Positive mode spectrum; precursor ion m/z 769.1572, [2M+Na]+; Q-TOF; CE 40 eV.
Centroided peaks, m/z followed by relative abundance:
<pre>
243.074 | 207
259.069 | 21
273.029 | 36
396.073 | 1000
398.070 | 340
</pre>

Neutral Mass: 373.0829
Formula: C18H16ClN3O4
Smiles: COc1ccccc1OC(C)C(=O)Nc1nonc1-c1ccc(Cl)cc1
Name: N-[4-(4-chlorophenyl)-1,2,5-oxadiazol-3-yl]-2-(2-methoxyphenoxy)propanamide
